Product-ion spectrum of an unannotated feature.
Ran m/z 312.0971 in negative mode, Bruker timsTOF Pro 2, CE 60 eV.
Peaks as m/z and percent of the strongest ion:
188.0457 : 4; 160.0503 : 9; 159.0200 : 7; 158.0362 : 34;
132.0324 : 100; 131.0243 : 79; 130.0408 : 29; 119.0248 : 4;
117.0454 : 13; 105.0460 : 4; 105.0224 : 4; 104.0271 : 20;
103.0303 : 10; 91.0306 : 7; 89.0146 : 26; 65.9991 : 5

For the [M-H]- case the neutral comes to 312.0971 + 1.0073 = 313.1044 Da.
46 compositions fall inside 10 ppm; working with C14H14F3N3O2 (+1.8 ppm; RDBE 8).
Consistent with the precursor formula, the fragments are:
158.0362 C8H4N3O-, loss of C6H9F3O
132.0324 C7H4N2O-, loss of C7H9F3NO
131.0243 C7H3N2O-, loss of C7H10F3NO
130.0408 C7H4N3-, loss of C7H9F3O2
117.0454 C7H5N2-, loss of C7H8F3NO2
Which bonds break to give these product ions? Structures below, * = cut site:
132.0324 *c1c[nH]nc1-c1ccoc1
131.0243 *c1c[nH]nc1-c1ccoc1
The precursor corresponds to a C14H14F3N3O2 species with structure CC1(CC(F)(F)F)CN(C(=O)c2c[nH]nc2-c2ccoc2)C1.
